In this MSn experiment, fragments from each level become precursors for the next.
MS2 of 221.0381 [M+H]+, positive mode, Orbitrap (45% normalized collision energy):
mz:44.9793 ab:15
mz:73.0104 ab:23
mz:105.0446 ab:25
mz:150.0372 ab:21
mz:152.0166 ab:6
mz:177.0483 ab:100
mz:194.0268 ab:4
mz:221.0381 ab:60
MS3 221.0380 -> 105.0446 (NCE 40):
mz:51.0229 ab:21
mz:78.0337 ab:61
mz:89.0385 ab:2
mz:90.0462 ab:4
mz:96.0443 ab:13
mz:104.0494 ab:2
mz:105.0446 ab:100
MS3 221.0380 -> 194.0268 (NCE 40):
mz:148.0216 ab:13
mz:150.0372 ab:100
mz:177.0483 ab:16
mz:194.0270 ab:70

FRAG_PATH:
C10H9N2O2S+ -(CHN)-> C9H8NO2S+
- Deduce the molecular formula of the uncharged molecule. C10H8N2O2S
- Proposed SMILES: Cc1nc(-c2cccnc2)sc1C(=O)O
